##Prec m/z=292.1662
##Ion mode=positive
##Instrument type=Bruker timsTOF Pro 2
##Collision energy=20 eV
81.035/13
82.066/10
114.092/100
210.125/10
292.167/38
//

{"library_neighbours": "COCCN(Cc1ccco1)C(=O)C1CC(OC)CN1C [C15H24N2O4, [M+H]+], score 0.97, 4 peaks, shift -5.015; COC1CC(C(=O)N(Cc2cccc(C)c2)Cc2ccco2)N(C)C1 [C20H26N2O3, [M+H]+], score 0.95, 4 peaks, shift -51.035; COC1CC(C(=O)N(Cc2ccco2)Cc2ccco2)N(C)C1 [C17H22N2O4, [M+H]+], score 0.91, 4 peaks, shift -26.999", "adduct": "[M+H]+", "neutral_mass": "291.1583", "formula": "C15H21N3O3", "fragments": "210.125 C10H16N3O2+; 114.092 C6H12NO+; 82.066 C5H8N+; 81.035 C5H5O+", "smiles": "COC1CC(C(=O)N(CCC#N)Cc2ccco2)N(C)C1"}
